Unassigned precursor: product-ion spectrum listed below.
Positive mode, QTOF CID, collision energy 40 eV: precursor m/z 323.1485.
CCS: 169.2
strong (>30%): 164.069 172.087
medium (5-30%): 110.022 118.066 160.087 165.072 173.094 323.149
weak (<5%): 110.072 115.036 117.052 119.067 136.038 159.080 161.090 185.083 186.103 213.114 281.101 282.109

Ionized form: [M+H]+. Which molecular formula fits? C16H17F3N4. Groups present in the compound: tertiary amine; benzene ring; pyrrolidine; trifluoromethyl. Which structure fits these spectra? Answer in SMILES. Cn1c(CN2CC3CC2(C(F)(F)F)C3)nnc1-c1ccccc1.
